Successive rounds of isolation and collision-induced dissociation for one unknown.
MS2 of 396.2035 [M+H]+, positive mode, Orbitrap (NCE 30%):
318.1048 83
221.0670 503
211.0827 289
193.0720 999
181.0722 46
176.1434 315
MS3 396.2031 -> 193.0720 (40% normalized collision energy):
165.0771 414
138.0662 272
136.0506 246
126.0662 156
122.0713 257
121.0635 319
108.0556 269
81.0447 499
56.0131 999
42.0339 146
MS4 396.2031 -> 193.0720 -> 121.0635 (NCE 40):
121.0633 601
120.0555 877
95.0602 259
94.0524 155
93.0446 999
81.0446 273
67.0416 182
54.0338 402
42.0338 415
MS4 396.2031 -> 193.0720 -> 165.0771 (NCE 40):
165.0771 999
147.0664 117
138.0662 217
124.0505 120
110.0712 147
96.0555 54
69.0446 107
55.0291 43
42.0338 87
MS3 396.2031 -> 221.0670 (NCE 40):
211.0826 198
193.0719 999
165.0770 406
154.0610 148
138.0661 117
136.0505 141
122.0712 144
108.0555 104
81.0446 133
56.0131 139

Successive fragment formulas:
C21H26N5O3+ -(C13H17NO)-> C8H9N4O2+ -(CO)-> C7H9N4O+
C21H26N5O3+ -(C12H17N)-> C9H9N4O3+
Formula: C21H25N5O3
Smiles: Cn1cnc2c1c(=O)n(CC(=O)N1CCCCC1Cc1ccccc1)c(=O)n2C
